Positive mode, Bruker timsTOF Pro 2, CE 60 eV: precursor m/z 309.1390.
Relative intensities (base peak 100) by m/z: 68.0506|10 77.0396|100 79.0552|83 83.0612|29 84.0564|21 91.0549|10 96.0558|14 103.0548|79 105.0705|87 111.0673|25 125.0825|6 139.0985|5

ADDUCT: [M+H]+
FORMULA: C14H20N4O2S
NAME: 2-ethyl-N-[(1-ethyl-4-methyl-1H-1,2,3-triazol-5-yl)methyl]benzene-1-sulfonamide
SMILES: CCc1ccccc1S(=O)(=O)NCc1c(C)nnn1CC
